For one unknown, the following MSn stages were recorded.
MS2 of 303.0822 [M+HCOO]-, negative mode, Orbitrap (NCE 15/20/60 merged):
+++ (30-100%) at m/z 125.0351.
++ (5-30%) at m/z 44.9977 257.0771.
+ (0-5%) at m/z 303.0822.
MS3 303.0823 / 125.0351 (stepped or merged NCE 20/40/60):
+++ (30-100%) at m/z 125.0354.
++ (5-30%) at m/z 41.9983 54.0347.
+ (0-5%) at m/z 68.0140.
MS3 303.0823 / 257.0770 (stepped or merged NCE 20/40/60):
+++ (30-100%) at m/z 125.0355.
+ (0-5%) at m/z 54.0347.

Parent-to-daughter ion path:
C11H15N2O8-, minus C6H10O6 gives C5H5N2O2-
C11H15N2O8-, minus CH2O2 gives C10H13N2O6-
{"formula": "C10H14N2O6", "class": "Pyrimidine nucleosides", "smiles": "Cn1c(=O)ccn(C2OC(CO)C(O)C2O)c1=O", "name": "3-Methyluridine"}
